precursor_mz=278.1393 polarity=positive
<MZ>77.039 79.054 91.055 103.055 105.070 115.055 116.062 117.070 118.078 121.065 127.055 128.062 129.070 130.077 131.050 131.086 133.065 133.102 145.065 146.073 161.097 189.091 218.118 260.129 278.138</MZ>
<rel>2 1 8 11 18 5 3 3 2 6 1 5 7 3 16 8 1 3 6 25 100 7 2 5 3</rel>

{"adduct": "[M+H]+", "neutral_mass": "277.1314", "formula": "C15H19NO4", "fragments": "189.091 C12H13O2+; 161.097 C11H13O+; 146.073 C10H10O+; 131.086 C10H11+; 131.050 C9H7O+; 105.070 C8H9+; 103.055 C8H7+; 91.055 C7H7+", "smiles": "COc1cc(C2(C(=O)NCCC(=O)O)CC2)ccc1C", "instrument": "Bruker timsTOF Pro 2", "collision_energy": "20/40/60 eV combined", "ccs": "167.1"}
